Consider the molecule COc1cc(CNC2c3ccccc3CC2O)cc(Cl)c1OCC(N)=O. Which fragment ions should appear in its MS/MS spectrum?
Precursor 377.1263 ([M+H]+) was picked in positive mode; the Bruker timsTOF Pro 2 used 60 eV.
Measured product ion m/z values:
(171.0212 100) "C8H8ClO2+", (155.9978 20) "C7H5ClO2+", (105.0705 12) "C8H9+", (128.0027 9) "C6H5ClO+", (133.0655 8) "C9H9O+", (121.0292 6) "C7H5O2+", (77.0395 5) "C6H5+", (79.0550 4) "C6H7+", (115.0552 4) "C9H7+", (103.0550 4) "C8H7+", (91.0551 3) "C7H7+", (170.0371 3) "C8H9ClNO+"
